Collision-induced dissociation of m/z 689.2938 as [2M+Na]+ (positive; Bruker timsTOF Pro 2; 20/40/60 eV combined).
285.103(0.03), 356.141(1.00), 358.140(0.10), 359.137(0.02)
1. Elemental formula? C17H23N3O2S
2. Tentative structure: CCNC(=O)NC(C)(C)C(=O)NCCc1csc2ccccc12
